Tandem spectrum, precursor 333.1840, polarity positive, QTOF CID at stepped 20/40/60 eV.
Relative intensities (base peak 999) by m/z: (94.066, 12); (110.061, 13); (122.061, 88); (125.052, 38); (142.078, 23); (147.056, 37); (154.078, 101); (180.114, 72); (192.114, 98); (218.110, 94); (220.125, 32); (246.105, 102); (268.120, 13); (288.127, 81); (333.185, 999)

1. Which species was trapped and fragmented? [M+H]+
2. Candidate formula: C16H21FN6O
3. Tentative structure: Cc1nc(C)c(F)c(N2CCC(c3cc(O)nc(N(C)C)n3)C2)n1
